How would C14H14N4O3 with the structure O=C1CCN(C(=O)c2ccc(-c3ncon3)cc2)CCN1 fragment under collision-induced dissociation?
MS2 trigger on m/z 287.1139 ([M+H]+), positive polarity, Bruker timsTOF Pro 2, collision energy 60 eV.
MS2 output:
```text
[90.0348, 100]
[117.0457, 22]
[173.0379, 11]
[145.0403, 6]
[146.0242, 5]
[75.0242, 4]
[118.0297, 4]
```
Collision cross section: 168.3
